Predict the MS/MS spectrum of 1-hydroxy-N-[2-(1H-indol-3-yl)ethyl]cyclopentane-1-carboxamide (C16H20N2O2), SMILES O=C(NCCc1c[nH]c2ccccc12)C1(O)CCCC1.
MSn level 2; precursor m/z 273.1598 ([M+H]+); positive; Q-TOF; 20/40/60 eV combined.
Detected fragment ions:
144.082 | 100% <C10H10N+>; 143.074 | 14% <C10H9N+>; 117.071 | 9%; 187.087 | 8% <C11H11N2O+>; 115.055 | 8% <C9H7+>; 255.150 | 7% <C16H19N2O+>; 127.055 | 7% <C10H7+>; 210.129 | 5%; 117.058 | 5% <C8H7N+>; 91.055 | 4%; 238.123 | 3% <C16H16NO+>; 95.050 | 3% <C6H7O+>; 273.160 | 2% <C16H21N2O2+>
